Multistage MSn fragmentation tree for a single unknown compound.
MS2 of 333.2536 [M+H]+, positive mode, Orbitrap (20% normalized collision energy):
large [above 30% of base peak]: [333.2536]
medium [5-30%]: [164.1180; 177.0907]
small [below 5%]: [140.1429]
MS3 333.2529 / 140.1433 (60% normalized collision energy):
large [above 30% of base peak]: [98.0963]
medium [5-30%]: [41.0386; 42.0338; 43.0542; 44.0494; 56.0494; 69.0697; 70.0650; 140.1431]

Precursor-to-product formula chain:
C20H33N2O2+, minus C11H15NO2 gives C9H18N+
Formula	C20H32N2O2
Smiles	CCCCOc1ccc(C(=O)NCC2CCN(C(C)C)CC2)cc1
